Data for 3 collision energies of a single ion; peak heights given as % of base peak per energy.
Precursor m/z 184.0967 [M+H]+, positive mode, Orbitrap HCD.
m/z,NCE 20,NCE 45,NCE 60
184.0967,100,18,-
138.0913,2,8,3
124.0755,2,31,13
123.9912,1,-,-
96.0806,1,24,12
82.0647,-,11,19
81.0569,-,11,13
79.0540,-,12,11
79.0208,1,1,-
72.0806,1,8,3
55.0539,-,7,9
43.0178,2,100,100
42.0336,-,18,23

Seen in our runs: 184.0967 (C9H14NO3+) tops the low-energy scan, 43.0178 (C2H3O+) tops the high-energy scan.
Major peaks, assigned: 124.0755 C7H10NO+, 96.0806 C6H10N+, 43.0178 C2H3O+
Suggest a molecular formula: C9H13NO3
Q: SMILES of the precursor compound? Cc1noc(C)c1C(C)(C)C(=O)O
